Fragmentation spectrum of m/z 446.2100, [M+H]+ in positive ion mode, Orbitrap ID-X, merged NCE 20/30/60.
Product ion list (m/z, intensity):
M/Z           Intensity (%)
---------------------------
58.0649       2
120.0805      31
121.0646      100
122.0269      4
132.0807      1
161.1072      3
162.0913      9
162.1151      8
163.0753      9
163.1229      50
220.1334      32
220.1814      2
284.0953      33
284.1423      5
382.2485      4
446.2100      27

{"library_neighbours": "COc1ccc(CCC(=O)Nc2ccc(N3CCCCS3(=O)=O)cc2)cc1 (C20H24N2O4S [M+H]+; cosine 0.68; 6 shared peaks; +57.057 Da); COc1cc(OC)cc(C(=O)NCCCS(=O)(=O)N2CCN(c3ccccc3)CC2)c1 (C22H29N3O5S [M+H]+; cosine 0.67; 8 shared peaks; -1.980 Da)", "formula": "C23H31N3O4S", "groups": "amide; methoxy; aniline nitrogen; sulfonamide; benzene ring; piperazine", "smiles": "COc1ccc(CCC(=O)NCCCS(=O)(=O)N2CCN(c3ccccc3)CC2)cc1"}
